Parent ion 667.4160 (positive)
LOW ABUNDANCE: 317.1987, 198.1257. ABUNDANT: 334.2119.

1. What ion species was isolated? [2M+H]+
2. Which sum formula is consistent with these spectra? C18H27N3O3
3. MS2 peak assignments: 334.2119 C18H28N3O3+
4. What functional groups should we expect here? amide, urea, benzene ring
5. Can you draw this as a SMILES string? Cc1cc(C)c(C)c(OCCC(=O)N2CCCN(C(N)=O)CC2)c1
6. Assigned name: 4-[3-(2,3,5-trimethylphenoxy)propanoyl]-1,4-diazepane-1-carboxamide
7. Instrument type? Bruker timsTOF Pro 2
8. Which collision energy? 20 eV
9. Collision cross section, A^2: 242.1
